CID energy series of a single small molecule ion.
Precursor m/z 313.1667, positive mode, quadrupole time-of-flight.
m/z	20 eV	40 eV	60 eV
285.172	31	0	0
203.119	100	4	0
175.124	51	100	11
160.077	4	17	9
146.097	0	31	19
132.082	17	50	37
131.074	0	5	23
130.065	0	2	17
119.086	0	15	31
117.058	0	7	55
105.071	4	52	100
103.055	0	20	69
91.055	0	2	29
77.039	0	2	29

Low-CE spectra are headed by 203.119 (C12H15N2O+); high-CE spectra are headed by 105.071 (C8H9+).
Fragmented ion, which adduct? [M+H]+. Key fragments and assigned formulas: 285.172 C16H21N4O+, 203.119 C12H15N2O+, 175.124 C11H15N2+, 160.077 C10H10NO+, 146.097 C10H12N+, 132.082 C9H10N+, 131.074 C9H9N+, 130.065 C9H8N+. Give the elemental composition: C17H20N4O2. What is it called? 4-[(5-cyclopropyl-1,2,4-oxadiazol-3-yl)methyl]-3-(2-methylphenyl)piperazin-2-one. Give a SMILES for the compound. O=C1NCCN(Cc2noc(C3CC3)n2)C1c1ccccc1C.
